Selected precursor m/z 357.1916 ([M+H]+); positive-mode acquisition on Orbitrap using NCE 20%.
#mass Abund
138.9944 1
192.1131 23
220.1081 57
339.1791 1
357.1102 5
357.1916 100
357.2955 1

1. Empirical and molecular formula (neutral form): C19H24N4O3
2. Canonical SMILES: COc1ccc(C)cc1NC(=O)C1CCCN(c2ccc(=O)n(C)n2)C1
